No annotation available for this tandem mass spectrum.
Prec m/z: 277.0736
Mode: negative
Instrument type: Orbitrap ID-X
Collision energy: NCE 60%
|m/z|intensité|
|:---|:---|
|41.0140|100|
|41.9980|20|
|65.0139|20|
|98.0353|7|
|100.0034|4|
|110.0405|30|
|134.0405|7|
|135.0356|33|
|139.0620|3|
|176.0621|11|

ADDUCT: [M-H]-
NEUTRAL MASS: 278.0815
PRECURSOR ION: C12H10FN4O3-
FRAGMENTS: 176.0621 C9H7FN3-; 100.0034 C3H2NO3-; 65.0139 C3HN2-; 41.9980 CNO-
DIAGNOSTIC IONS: 41.9980 = cyanate
FORMULA: C12H11FN4O3
RDBE: 9
GROUPS: carboxylic acid; amide; benzene ring; aryl fluoride
SMILES: Cc1nc(C(=O)NCC(=O)O)nn1-c1ccc(F)cc1
